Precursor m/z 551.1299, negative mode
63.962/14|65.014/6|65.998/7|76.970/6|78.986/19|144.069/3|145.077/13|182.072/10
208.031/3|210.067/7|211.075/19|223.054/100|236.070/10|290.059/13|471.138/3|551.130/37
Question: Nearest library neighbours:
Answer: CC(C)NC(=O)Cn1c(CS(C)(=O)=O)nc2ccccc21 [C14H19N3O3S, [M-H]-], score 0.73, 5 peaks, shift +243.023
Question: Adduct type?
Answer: [M-H]-
Question: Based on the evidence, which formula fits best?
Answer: C26H22F2N6O4S
Question: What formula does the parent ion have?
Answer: C26H21F2N6O4S-
Question: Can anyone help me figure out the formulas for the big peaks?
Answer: 471.138 C25H17F2N6O2-; 145.077 C9H9N2-; 78.986 CH3O2S-; 76.970 CHO2S-; 65.014 C3HN2-; 63.962 O2S-
Question: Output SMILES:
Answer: Cc1cc2cc(C(=O)c3cnn(-c4cnc(Oc5c(F)cccc5F)cc4C)c3N)[nH]c2cc1NS(C)(=O)=O
Question: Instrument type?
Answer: Orbitrap ID-X, MSn scans merged into one pseudo-MS2
Question: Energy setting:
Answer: merged NCE 20/40/45/60
